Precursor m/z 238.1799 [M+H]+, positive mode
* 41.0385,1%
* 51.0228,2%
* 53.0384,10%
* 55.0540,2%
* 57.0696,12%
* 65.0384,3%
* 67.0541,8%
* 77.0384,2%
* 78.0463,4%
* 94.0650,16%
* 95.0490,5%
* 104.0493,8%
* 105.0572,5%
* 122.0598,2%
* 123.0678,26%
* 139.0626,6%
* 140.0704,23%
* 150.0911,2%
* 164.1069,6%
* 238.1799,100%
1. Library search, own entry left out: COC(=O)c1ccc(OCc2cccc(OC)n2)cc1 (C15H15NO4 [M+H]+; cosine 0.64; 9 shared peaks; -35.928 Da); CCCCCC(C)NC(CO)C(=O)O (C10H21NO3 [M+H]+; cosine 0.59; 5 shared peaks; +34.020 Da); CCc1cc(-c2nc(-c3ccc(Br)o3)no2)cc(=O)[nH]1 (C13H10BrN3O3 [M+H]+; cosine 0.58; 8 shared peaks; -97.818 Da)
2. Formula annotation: C14H23NO2
3. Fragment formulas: 140.0704 C7H10NO2+, 123.0678 C7H9NO+, 94.0650 C6H8N+
4. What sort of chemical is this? Pyridines and derivatives / Hydropyridines
5. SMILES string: C(C(C)Cc1cc(C)cc(=O)n1O)C(C)(C)C
6. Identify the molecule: Piroctone
7. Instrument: Orbitrap ID-X, MSn scans merged into one pseudo-MS2
8. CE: stepped or merged NCE 20/40/45/60
